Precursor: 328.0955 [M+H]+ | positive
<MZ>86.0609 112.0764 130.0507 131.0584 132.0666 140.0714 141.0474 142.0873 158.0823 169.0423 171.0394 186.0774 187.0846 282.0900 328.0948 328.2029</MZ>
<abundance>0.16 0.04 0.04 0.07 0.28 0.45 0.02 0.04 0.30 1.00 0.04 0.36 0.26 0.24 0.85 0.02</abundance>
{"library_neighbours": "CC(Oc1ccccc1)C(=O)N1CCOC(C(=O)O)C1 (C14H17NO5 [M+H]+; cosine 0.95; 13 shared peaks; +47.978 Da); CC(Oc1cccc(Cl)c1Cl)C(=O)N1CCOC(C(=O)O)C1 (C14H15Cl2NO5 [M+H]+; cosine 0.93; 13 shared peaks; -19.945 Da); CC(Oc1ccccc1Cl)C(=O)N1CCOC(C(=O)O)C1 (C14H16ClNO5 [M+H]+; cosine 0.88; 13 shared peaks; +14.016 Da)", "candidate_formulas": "C10H15F2N3O7 (+1.3 ppm), C16H14ClN5O (-1.4 ppm), C15H18ClNO5 (+2.7 ppm), C9H10F5N7O (+4.7 ppm), C9H16F2N5O4P (-7.9 ppm); 65 CHNOPSFCl formulas within 10 ppm", "formula": "C15H18ClNO5", "fragments": "186.0774 C8H12NO4+, 169.0423 C9H10ClO+, 140.0714 C7H10NO2+", "rdbe": "7", "smiles": "Cc1ccc(Cl)c(OC(C)C(=O)N2CCOC(C(=O)O)C2)c1", "name": "4-[2-(2-chloro-5-methylphenoxy)propanoyl]morpholine-2-carboxylic acid", "instrument": "Bruker timsTOF Pro 2", "collision_energy": "20 eV", "ccs": "170.8"}
